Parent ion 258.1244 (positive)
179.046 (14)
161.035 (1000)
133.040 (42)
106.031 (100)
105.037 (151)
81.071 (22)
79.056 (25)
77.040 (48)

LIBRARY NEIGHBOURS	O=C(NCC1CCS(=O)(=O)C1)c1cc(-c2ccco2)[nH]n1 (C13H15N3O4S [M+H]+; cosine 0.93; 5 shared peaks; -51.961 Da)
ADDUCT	[M+H]+
NEUTRAL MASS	257.1164
CANDIDATE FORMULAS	C7H15N9S (0.0 ppm), C11H16FN3O3 (-1.7 ppm), C14H15N3O2 (+2.7 ppm), C12H20NO3P (-3.7 ppm), C9H21FNO4P (-8.2 ppm); 16 CHNOPSFCl formulas within 10 ppm
FORMULA	C14H15N3O2
SMILES	O=C(c1cc(-c2ccco2)[nH]n1)N1CCC2CC2C1
INSTRUMENT	Bruker timsTOF Pro 2
COLLISION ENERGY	40 eV
CCS	158.0
